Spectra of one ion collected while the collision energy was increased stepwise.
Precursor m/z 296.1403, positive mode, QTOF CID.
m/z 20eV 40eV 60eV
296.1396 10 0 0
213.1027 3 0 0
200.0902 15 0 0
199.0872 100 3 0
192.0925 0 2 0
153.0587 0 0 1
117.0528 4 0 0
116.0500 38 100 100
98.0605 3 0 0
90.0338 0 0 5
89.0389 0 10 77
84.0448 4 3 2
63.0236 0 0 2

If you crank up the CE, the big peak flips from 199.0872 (C12H11N2O+) to 116.0500 (C8H6N+).
ADDUCT: [M+H]+
FRAGMENTS: 199.0872 C12H11N2O+; 116.0500 C8H6N+; 89.0389 C7H5+
FORMULA: C17H17N3O2
SMILES: CC#CCNC(=O)C1CCC(=O)N1Cc1cccc(C#N)c1
